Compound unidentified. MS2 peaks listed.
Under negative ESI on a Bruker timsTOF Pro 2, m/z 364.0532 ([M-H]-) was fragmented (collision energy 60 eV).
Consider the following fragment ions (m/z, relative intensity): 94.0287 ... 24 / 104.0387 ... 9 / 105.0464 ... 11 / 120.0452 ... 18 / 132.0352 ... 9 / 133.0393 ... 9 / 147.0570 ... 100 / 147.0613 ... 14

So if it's [M-H]-, the molecule itself is 364.0532 + 1.0073 = 365.0605 Da.
Of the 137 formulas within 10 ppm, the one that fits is C16H16ClN3O3S (+1.1 ppm, RDBE 10).
Explained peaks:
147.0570 C8H7N2O-, loss of C8H8ClNO2S
133.0393 C7H5N2O-, loss of C9H10ClNO2S
120.0452 C7H6NO-, loss of C9H9ClN2O2S
105.0464 C6H5N2-, loss of C10H10ClNO3S
104.0387 C6H4N2-, loss of C10H11ClNO3S
The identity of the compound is CC(=O)Nc1ccc(NC(=O)C(=O)NC(C)c2cccs2)cc1Cl, formula C16H16ClN3O3S.
